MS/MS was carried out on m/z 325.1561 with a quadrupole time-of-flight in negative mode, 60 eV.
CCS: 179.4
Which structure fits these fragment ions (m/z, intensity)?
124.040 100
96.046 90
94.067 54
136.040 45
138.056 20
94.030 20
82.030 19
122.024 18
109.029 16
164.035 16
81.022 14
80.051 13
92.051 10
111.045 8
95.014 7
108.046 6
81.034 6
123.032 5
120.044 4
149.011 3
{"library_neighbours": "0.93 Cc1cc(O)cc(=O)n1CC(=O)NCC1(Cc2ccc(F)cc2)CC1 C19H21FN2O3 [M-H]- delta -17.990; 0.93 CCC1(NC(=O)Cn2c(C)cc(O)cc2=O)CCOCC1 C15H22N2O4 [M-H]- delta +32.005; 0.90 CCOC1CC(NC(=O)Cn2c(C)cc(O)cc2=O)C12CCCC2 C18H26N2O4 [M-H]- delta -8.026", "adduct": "[M-H]-", "formula": "C19H22N2O3", "fragments": "124.040 C6H6NO2-; 96.046 C5H6NO-; 94.067 C6H8N-", "smiles": "Cc1cc(O)cc(=O)n1CC(=O)NC1(C)CCCc2ccccc21"}
